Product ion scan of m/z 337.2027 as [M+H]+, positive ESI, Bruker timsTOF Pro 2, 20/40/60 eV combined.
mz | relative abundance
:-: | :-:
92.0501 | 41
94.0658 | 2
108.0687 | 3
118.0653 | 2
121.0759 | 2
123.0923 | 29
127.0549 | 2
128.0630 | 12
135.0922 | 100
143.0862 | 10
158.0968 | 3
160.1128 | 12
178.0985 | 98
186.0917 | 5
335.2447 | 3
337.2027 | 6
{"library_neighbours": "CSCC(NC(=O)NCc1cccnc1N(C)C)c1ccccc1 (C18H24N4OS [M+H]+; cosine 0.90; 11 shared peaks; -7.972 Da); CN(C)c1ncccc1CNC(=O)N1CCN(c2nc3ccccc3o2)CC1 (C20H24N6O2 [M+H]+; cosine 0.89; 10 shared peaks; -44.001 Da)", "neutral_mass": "336.1950", "candidate_formulas": "C20H24N4O (+1.2 ppm), C12H28N6O3S (+3.2 ppm), C13H29N4O4P (+8.3 ppm), C17H28N4OS (-8.8 ppm), C17H34ClO2P (-9.1 ppm); 27 CHNOPSFCl formulas within 10 ppm", "formula": "C20H24N4O", "fragments": "178.0985 C9H12N3O+, 135.0922 C8H11N2+, 128.0630 C10H8+, 123.0923 C7H11N2+, 92.0501 C6H6N+", "smiles": "CN(C)c1ncccc1CNC(=O)N1Cc2ccccc2C2(CC2)C1"}
